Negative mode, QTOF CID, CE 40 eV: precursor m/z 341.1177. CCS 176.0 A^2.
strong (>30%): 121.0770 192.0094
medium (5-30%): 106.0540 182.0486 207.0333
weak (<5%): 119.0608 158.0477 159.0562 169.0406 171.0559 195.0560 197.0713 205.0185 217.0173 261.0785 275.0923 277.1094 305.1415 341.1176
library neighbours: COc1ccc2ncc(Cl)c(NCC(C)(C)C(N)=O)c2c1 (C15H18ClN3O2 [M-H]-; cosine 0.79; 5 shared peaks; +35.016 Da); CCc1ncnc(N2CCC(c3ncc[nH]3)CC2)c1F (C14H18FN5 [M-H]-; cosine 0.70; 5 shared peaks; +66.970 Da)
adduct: [M-H]-
candidate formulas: C18H19ClN4O (+0.7 ppm), C18H27ClS2 (+2.1 ppm), C18H18N2O5 (+10.0 ppm); 76 CHNOPSFCl formulas within 10 ppm
formula: C18H19ClN4O
groups: methoxy; benzene ring; pyridine; piperidine; imidazole; aryl chloride
smiles: C1CC(c2ncc[nH]2)CCN1c1c(Cl)cnc2ccc(OC)cc12
